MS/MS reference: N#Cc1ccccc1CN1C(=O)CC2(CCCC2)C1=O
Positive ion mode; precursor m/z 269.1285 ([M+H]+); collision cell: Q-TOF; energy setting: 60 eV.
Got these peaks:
m/z:77.0389; h:39 | m/z:79.0548; h:102 |
m/z:81.0703; h:75 | m/z:89.0392; h:593 |
m/z:90.0346; h:43 | m/z:109.0662; h:30 |
m/z:116.0504; h:1000 | m/z:133.0770; h:210
CCS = 157.9
